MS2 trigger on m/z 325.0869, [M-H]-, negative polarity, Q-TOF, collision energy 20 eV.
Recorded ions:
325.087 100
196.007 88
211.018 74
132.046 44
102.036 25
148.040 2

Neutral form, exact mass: 326.0936. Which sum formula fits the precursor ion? C14H17N2O5S-. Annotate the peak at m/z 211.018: C8H7N2O3S-. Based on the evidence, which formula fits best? C14H18N2O5S. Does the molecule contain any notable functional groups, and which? carboxylic acid; methoxy; nitrile; sulfonamide; benzene ring. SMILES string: CCC(C)C(NS(=O)(=O)c1ccc(C#N)cc1OC)C(=O)O.
